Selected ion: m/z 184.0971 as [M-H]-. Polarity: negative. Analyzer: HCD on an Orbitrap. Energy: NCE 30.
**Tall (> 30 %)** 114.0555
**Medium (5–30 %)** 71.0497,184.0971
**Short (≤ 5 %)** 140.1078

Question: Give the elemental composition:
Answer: C9H15NO3
Question: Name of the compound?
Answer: 1-(2-methylpropanoyl)pyrrolidine-2-carboxylic acid
Question: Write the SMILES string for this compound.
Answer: O=C(O)C1CCCN1C(=O)C(C)C
